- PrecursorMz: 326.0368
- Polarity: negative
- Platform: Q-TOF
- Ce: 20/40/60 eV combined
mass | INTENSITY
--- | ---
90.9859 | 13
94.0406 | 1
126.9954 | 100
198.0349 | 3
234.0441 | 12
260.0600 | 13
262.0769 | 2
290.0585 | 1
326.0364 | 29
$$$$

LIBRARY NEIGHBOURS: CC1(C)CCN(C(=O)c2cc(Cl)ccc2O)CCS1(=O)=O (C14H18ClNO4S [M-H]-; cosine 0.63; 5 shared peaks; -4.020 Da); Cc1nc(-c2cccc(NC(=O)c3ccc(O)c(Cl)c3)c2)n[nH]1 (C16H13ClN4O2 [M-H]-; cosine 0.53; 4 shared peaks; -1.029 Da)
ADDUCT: [M-H]-
NEUTRAL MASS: 327.0444
CANDIDATE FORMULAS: C16H10ClF4N (+0.9 ppm), C13H14ClN3O3S (-1.1 ppm), C12H11FN3O5P (+6.2 ppm); 89 CHNOPSFCl formulas within 10 ppm
FORMULA: C13H14ClN3O3S
FRAGMENTS: 260.0600 C13H11ClN3O-, 126.9954 C6H4ClO-, 90.9859 C2H3O2S-
SMILES: O=S1(=O)CCc2nnc(COc3ccc(Cl)cc3)n2CC1
NAME: 3-[(4-chlorophenoxy)methyl]-5H,6H,8H,9H-7lambda6-[1,2,4]triazolo[4,3-d][1,4]thiazepine-7,7-dione
